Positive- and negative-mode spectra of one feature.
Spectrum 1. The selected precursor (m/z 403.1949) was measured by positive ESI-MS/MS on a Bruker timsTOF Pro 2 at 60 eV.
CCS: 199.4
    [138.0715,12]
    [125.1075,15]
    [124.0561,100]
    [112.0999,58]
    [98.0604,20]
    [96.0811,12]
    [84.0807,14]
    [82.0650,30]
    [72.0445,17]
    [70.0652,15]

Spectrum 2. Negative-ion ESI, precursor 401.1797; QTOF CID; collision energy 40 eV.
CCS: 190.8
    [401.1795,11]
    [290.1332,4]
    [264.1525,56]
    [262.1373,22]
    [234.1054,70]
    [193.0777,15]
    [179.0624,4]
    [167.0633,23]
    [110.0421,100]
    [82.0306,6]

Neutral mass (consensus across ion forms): 402.1876 from 403.1949 as [M+H]+; 402.1870 from 401.1797 as [M-H]-
- Elemental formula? C21H24F2N4O2
- Key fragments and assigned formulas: from the [M-H]- precursor, 234.1054 C12H13FN3O-; 179.0624 C9H8FN2O-
- Write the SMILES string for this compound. O=C(CN1CCCN(CC(=O)Nc2ccc(F)cc2)CC1)Nc1ccc(F)cc1
